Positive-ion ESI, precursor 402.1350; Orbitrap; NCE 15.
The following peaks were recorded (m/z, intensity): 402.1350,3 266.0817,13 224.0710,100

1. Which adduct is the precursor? [M+H]+
2. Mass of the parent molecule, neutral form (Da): 401.1263
3. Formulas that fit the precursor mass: C11H24ClF4N5O2S (+0.5 ppm), C14H28NO8PS (+1.0 ppm), C24H19NO5 (+3.5 ppm); 70 CHNOPSFCl formulas within 5 ppm
4. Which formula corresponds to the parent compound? C24H19NO5
5. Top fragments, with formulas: 266.0817 C16H12NO3+, 224.0710 C14H10NO2+
6. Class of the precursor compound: Benzenoids > Phenol esters
7. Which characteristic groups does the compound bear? ester; lactam; benzene ring
8. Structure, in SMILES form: CC(=O)Oc1ccc(C2(c3ccc(OC(C)=O)cc3)C(=O)Nc3ccccc32)cc1
9. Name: Oxyphenisatin acetate
